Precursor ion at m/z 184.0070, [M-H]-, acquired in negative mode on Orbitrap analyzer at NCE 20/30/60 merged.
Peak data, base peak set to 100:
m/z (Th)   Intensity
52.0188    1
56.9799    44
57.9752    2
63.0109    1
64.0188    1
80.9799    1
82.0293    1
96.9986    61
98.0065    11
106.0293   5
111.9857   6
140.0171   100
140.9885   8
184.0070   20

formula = C7H7NO3S
groups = carboxylic acid, amide, thiophene
smiles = CC(=O)Nc1ccc(C(=O)O)s1
